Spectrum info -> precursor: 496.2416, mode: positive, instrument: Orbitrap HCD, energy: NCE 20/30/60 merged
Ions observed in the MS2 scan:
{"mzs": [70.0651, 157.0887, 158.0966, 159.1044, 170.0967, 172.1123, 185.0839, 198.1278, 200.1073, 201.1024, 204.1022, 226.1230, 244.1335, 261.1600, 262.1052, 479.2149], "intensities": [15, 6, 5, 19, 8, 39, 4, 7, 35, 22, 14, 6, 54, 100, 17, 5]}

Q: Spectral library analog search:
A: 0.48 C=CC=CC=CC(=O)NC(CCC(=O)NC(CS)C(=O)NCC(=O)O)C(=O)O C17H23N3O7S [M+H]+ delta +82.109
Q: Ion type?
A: [M+H]+
Q: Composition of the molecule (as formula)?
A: C25H32F3N3O4
Q: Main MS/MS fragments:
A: 261.1600 C15H21N2O2+, 244.1335 C15H18NO2+, 201.1024 C12H13N2O+, 200.1073 C13H14NO+, 172.1123 C12H14N+
Q: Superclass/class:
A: Indoles and derivatives / Indolecarboxylic acids and derivatives
Q: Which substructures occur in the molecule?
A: amide; alcohol; secondary amine; aniline nitrogen; benzene ring; trifluoromethyl
Q: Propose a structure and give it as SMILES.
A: c1(OCC(F)(F)F)ccccc1OCCNC(C)Cc1cc2c(c(C(N)=O)c1)N(CCCO)CC2
Q: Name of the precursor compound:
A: Silodosin
